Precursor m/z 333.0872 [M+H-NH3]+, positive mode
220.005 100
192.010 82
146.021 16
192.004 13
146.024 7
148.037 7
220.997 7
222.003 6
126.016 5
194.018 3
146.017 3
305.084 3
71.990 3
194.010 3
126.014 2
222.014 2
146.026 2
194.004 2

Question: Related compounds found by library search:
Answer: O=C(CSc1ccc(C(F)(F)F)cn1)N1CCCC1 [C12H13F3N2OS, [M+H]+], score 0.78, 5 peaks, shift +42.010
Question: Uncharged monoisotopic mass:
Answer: 349.1072
Question: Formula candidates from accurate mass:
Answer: C14H18F3N3O2S (-2.0 ppm), C8H18ClF2N7O4 (-3.5 ppm), C18H20ClNO4 (-4.6 ppm), C11H22ClF2N3O3S (+7.5 ppm); 88 CHNOPSFCl formulas within 10 ppm
Question: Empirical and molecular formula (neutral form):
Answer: C14H18F3N3O2S
Question: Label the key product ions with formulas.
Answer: 220.005 C8H5F3NOS+; 148.037 C6H5F3N+; 146.021 C6H3F3N+
Question: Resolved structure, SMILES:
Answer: FC(F)(F)c1ccc(SCC(=O)NC(C(N)=O)C(C)(C)C)nc1
Question: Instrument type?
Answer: Bruker timsTOF Pro 2
Question: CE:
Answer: stepped 20/40/60 eV
Question: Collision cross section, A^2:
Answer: 167.8
